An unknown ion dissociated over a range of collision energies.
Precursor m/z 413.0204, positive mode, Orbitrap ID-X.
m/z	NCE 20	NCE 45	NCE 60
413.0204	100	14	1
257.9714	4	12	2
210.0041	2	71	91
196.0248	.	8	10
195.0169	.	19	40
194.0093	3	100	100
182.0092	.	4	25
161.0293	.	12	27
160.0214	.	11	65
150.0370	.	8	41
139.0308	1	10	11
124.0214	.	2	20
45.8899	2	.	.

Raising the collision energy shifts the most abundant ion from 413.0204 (C17H18ClN2O2S3+) to 194.0093 (C9H8NS2+).
{"adduct": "[M+H]+", "formula": "C17H17ClN2O2S3", "smiles": "c1(C)sc(-c2nc(C)cs2)cc1S(=O)(=O)NCCc1ccc(Cl)cc1", "name": "N-[2-(4-chlorophenyl)ethyl]-2-methyl-5-(4-methyl-1,3-thiazol-2-yl)thiophene-3-sulfonamide"}
